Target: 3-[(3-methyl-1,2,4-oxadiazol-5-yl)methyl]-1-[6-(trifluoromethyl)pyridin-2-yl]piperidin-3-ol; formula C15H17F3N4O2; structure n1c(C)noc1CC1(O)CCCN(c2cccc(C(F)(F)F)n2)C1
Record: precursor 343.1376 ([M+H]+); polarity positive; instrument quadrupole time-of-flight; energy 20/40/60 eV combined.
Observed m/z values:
```text
343.1383/34 <C15H18F3N4O2+>,
325.1277/87 <C15H16F3N4O+>,
267.0747/7,
256.1059/36,
245.0899/8 <C11H12F3N2O+>,
241.0951/100 <C12H12F3N2+>,
239.0795/9 <C12H10F3N2+>,
215.0795/11 <C10H10F3N2+>,
201.0662/10,
175.0482/30 <C7H6F3N2+>,
155.0432/13,
146.0217/18 <C6H3F3N+>
```
